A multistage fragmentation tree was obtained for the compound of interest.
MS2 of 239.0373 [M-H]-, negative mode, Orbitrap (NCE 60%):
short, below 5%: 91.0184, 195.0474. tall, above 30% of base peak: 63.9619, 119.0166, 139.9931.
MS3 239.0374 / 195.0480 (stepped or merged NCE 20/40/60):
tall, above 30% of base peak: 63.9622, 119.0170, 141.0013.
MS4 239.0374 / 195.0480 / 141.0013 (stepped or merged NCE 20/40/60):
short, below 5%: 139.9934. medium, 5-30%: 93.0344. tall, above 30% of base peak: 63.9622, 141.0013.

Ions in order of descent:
C11H11O4S-, minus CO2 gives C10H11O2S-, minus C4H6 gives C6H5O2S-
- Molecular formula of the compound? C11H12O4S
- Annotation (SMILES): O=C(O)c1ccc(S(=O)(=O)C2CCC2)cc1
- What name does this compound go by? 4-(cyclobutanesulfonyl)benzoic acid
